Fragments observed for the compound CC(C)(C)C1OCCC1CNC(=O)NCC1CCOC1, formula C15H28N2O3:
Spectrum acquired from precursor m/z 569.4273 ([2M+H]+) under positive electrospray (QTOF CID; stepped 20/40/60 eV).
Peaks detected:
strong (>30%): 285.2160 [C15H29N2O3+]
medium (5-30%): 102.0923 [C5H12NO+] 158.1549 [C9H20NO+] 184.1336 [C10H18NO2+]
weak (<5%): 140.1451 [C9H18N+] 157.0956 [C7H13N2O2+]
